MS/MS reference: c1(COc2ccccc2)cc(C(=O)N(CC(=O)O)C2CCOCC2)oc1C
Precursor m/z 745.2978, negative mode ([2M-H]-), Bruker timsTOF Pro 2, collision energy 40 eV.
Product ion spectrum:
Large, over 30%	372.146 [C20H22NO6-]
Medium, 5 to 30%	93.035 [C6H5O-]; 234.114 [C13H16NO3-]; 278.103 [C14H16NO5-]
Ion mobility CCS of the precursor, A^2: 270.6
